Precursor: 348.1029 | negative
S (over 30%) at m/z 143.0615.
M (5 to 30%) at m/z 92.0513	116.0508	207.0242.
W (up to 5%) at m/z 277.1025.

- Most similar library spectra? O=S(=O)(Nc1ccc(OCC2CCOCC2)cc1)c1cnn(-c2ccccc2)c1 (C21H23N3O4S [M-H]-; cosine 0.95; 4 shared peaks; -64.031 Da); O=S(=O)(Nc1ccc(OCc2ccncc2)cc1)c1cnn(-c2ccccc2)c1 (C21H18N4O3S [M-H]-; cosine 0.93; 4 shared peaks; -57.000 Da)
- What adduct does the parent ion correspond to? [M-H]-
- Candidate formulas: C16H19N3O4S (+1.6 ppm), C11H26Cl2N3O3P (+3.7 ppm), C9H22ClFN5O4P (+5.7 ppm); 85 CHNOPSFCl formulas within 10 ppm
- Which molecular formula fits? C16H19N3O4S
- Note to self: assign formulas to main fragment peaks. 277.1025 C14H17N2O2S-, 207.0242 C9H7N2O2S-, 143.0615 C9H7N2-
- What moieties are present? carboxylic acid, sulfonamide, benzene ring, piperidine, pyrazole
- Output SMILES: CC1CCCN(S(=O)(=O)c2cnn(-c3ccccc3)c2)C1C(=O)O
- Instrument: Bruker timsTOF Pro 2
- Collision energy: 40 eV
- Collision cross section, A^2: 178.7
